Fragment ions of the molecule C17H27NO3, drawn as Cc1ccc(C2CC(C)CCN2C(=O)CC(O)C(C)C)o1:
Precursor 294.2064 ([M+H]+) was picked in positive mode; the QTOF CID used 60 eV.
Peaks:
77.0388 30% C6H5+ | 79.0544 29% C6H7+ | 91.0544 32% C7H7+ | 95.0494 100% C6H7O+ | 98.0966 33% C6H12N+ | 105.0701 26% C8H9+ | 108.0571 13% C7H8O+ | 115.0545 14% C9H7+
